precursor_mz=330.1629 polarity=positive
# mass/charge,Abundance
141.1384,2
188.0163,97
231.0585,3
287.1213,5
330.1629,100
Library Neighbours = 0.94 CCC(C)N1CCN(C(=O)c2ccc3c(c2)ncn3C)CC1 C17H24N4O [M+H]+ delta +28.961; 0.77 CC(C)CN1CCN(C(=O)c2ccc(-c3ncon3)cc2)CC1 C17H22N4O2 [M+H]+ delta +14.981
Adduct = [M+H]+
Formula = C18H23N3OS
Rdbe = 9
Smiles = c1(-c2ccc(C(=O)N3CCN(CC(C)C)CC3)cn2)cccs1
Name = 1-(2-METHYLPROPYL)-4-[6-(THIOPHEN-2-YL)PYRIDINE-3-CARBONYL]PIPERAZINE
Instrument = Orbitrap ID-X
Collision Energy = NCE 20
